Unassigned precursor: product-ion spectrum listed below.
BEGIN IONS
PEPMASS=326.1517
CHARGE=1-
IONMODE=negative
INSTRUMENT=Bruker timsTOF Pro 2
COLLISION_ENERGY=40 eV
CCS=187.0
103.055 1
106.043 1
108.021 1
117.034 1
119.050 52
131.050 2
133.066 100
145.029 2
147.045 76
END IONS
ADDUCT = [M-H]-
NEUTRAL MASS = 327.1583
PRECURSOR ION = C18H20N3O3-
FRAGMENTS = 147.045 C9H7O2-; 133.066 C9H9O-; 119.050 C8H7O-
FORMULA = C18H21N3O3
RDBE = 10
GROUPS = amide, benzene ring, pyrazole
SMILES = c12ccccc1OCC(C(=O)Nc1cnn(CC3CCCO3)c1)C2
